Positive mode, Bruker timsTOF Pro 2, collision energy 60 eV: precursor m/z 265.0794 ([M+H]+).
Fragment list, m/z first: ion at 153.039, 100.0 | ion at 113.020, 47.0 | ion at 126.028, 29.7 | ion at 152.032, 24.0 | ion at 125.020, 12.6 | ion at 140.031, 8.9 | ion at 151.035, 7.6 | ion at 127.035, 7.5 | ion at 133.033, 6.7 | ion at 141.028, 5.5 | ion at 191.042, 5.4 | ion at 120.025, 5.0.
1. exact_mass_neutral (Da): 264.0710
2. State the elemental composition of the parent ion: C13H11F2N2O2+
3. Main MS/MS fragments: 191.042 C10H5F2N2+; 113.020 C6H3F2+
4. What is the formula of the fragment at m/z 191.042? C10H5F2N2+
5. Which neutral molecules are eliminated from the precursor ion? C3H6O2 (C3H6O2 (methyl acetate or propionic acid)) to 191.042
6. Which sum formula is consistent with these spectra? C13H10F2N2O2
7. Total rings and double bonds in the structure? 9
8. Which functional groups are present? carboxylic acid, benzene ring, pyrazole, aryl fluoride
9. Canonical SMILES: O=C(O)c1nn(-c2ccc(F)cc2F)c2c1CCC2
